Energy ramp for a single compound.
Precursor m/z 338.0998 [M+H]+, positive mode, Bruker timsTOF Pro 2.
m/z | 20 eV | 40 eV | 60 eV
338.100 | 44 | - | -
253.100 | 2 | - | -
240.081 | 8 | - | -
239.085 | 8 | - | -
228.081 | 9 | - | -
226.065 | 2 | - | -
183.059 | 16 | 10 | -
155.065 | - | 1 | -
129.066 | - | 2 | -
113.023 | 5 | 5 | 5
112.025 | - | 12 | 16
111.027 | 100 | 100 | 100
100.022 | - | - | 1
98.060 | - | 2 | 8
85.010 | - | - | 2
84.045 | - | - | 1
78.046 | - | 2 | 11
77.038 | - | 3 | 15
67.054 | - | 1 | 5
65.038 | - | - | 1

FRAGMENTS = 183.059 C8H11N2OS+, 111.027 C6H7S+
FORMULA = C15H19N3O2S2
SMILES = Cc1ccc(CNC(=O)CN2CCOC(c3nccs3)C2)s1
